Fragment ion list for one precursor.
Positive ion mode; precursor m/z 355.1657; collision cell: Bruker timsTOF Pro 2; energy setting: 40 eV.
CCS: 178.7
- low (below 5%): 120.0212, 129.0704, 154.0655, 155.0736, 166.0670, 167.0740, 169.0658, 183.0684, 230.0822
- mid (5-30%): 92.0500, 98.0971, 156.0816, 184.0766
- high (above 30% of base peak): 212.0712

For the [M+H]+ case the neutral comes to 355.1657 - 1.0073 = 354.1584 Da.
Accurate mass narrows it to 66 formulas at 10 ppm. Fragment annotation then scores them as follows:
C20H22N2O4 +1.3 ppm, 100%
C10H20F2N8O4 +2.4 ppm, 94%
C14H23N6O3P +4.2 ppm, 98%
C18H19FN6O -5.7 ppm, 99%
Result: C20H22N2O4 explains the most MS/MS signal at +1.3 ppm, RDBE 11.
Annotated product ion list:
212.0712 C13H10NO2+, loss of C7H13NO2
184.0766 C12H10NO+, loss of C8H13NO3
156.0816 C11H10N+, loss of C9H13NO4
98.0971 C6H12N+, loss of C14H11NO4
92.0500 C6H6N+, loss of C14H17NO4
Substructures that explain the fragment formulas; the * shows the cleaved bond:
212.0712 *C(=O)c1cccc(OCc2cccnc2)c1
184.0766 *c1cccc(OCc2cccnc2)c1
98.0971 *NC1(*)CCCCC1
92.0500 *Cc1cccnc1
Top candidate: 1-{3-[(pyridin-3-yl)methoxy]benzamido}cyclohexane-1-carboxylic acid, C20H22N2O4, SMILES O=C(NC1(C(=O)O)CCCCC1)c1cccc(OCc2cccnc2)c1
